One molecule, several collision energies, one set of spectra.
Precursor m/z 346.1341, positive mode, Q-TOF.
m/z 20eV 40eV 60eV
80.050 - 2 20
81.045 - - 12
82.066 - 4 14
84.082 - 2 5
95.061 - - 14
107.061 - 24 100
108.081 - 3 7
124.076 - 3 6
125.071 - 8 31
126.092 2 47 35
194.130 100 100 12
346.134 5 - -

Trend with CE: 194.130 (C10H16N3O+) dominant early, 107.061 (C6H7N2+) dominant late.
ADDUCT	[M+H]+
FRAGMENTS	194.130 C10H16N3O+, 126.092 C7H12NO+, 125.071 C6H9N2O+, 107.061 C6H7N2+, 95.061 C5H7N2+, 82.066 C5H8N+, 81.045 C4H5N2+, 80.050 C5H6N+
FORMULA	C16H19N5O2S
SMILES	CC(c1nc(-c2cccs2)no1)N1CCOC(Cn2cccn2)C1
NAME	2-[(1H-pyrazol-1-yl)methyl]-4-{1-[3-(thiophen-2-yl)-1,2,4-oxadiazol-5-yl]ethyl}morpholine
